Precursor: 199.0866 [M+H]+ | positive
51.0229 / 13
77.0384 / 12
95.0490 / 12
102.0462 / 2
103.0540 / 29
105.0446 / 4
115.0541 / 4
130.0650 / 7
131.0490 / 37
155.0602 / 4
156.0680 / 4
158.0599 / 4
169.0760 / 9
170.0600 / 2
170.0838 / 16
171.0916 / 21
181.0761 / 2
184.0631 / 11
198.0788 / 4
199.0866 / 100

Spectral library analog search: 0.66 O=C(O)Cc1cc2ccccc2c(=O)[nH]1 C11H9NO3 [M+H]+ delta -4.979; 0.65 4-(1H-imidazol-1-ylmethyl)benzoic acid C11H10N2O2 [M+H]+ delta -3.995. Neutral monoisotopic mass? 198.0793. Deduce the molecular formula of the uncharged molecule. C12H10N2O. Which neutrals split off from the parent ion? CH3 (a methyl radical) to 184.0631; CO (carbon monoxide) to 171.0916; CH2O (formaldehyde) to 169.0760. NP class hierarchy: Alkaloids > Tryptophan alkaloids > Carboline alkaloids. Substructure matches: benzene ring; pyridine; indole. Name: Harmol. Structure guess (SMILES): Cc1[nH]ccc2c1[nH]c1cc(=O)ccc12. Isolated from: Peganum harmala, Passiflora incarnata, Passiflora sexflora and 6 more. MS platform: Orbitrap ID-X, MSn scans merged into one pseudo-MS2. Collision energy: stepped or merged NCE 20/40/60/75.
